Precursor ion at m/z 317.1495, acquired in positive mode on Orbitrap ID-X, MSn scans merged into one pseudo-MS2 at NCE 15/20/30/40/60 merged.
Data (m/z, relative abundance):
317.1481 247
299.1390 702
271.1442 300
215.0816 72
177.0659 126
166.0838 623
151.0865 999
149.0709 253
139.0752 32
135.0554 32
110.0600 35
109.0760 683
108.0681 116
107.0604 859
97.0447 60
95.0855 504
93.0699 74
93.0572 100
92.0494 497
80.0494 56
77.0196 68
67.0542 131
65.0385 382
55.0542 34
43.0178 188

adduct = [M+H]+
neutral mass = 316.1423
formula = C17H20N2O4
smiles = CC(=O)Nc1ccc(NC(=O)C2CC(C)=CCC2C(=O)O)cc1
